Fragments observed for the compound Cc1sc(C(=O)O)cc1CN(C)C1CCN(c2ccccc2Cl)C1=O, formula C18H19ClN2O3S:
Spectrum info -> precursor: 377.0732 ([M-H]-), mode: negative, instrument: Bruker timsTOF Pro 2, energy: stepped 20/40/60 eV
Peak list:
intense (30-100%) | 126.012 194.065 221.049 333.084
moderate (5-30%) | 111.028 162.012 194.037 206.064 377.075
faint (0-5%) | 111.030
